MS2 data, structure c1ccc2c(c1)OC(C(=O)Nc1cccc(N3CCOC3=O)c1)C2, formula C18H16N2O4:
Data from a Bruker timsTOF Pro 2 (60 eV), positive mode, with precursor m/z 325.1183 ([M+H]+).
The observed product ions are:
"mass","rel. int."
"77.0394","12"
"79.0552","4"
"90.0340","2"
"91.0549","100"
"92.0503","7"
"93.0578","29"
"103.0548","8"
"104.0500","3"
"106.0660","7"
"107.0497","2"
"116.0499","4"
"117.0582","16"
"118.0665","6"
"119.0376","3"
"119.0497","5"
"132.0693","4"
"133.0527","7"
"133.0761","4"
"135.0926","5"
"179.0825","2"
